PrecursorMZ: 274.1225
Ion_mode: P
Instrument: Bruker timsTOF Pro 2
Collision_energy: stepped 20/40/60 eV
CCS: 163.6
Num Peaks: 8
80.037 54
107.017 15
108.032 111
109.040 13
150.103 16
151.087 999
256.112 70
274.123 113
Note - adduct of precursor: [M+H]+. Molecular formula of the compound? C11H19N3O3S. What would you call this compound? N-(2-methanesulfonylethyl)-3-(2-methylpropyl)-1H-pyrazole-5-carboxamide. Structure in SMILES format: CC(C)Cc1cc(C(=O)NCCS(C)(=O)=O)[nH]n1.
